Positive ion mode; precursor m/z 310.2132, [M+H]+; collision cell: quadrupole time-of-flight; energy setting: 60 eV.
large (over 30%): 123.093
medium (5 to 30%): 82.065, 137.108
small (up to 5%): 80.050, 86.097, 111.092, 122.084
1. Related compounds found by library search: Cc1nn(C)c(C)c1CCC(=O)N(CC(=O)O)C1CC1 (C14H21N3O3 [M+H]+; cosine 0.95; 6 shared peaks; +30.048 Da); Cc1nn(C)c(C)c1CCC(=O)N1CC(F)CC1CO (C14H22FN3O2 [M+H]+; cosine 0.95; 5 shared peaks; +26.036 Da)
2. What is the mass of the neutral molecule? 309.2052
3. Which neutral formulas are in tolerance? C13H28FN3O4 (-1.5 ppm), C16H27N3O3 (+2.2 ppm), C16H27F4N (-6.6 ppm), C13H31N3O3S (-8.7 ppm), C11H25F2N7O (-9.5 ppm); 14 CHNOPSFCl formulas within 10 ppm
4. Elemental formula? C16H27N3O3
5. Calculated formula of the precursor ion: C16H28N3O3+
6. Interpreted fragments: 137.108 C8H13N2+, 123.093 C7H11N2+, 82.065 C5H8N+
7. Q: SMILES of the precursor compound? CCCC(C)(NC(=O)CCc1c(C)nn(C)c1C)C(=O)OC
